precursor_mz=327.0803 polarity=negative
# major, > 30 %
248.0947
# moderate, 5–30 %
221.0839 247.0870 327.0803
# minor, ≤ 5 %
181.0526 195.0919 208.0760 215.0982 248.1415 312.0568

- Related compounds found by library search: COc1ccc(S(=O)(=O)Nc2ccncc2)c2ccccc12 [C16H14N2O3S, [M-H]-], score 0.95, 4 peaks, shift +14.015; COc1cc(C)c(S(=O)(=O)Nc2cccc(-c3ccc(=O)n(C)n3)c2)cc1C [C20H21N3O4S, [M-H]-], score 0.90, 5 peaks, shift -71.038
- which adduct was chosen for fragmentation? [M-H]-
- Proposed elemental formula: C17H16N2O3S
- MS2 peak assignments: 312.0568 C16H12N2O3S-
- Proposed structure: S(=O)(=O)(Nc1ccc(-n2cccc2)cc1)c1ccc(OC)cc1
- Instrument: Orbitrap ID-X
- Energy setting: 45% (normalized)
